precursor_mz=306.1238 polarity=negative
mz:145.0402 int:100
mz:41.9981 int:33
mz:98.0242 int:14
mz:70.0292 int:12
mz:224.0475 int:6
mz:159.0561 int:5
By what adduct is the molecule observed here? [M-H]-. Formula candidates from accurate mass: C10H18F5N3O2 (-2.7 ppm), C18H17N3O2 (-3.3 ppm), C12H22ClN3O4 (+3.9 ppm); 16 CHNOPSFCl formulas within 5 ppm. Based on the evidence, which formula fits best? C18H17N3O2. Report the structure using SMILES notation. Cc1ccc(C)c(NC(=O)Cn2cnc3ccccc3c2=O)c1. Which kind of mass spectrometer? Orbitrap ID-X. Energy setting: NCE 60.
